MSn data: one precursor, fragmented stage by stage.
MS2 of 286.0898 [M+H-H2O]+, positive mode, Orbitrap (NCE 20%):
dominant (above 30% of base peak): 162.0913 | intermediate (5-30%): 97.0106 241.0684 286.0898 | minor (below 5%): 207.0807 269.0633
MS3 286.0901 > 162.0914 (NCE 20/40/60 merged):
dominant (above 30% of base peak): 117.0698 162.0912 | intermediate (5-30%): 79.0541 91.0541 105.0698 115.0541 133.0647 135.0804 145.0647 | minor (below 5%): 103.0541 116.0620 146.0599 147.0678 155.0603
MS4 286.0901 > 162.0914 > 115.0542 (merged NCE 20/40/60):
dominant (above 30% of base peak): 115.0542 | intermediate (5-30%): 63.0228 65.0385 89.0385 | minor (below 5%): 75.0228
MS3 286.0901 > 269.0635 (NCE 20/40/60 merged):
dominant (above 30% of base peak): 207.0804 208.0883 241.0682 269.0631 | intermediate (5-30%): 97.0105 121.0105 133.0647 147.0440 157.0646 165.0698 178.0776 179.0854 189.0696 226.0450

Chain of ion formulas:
C16H16NO2S+ -(C6H4OS)-> C10H12NO+ -(CH5NO)-> C9H7+
C16H16NO2S+ -(H3N)-> C16H13O2S+
Q: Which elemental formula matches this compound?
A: C16H17NO3S
Q: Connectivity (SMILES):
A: c1c(C(O)CNC(=O)Cc2ccsc2)ccc2c1CCO2
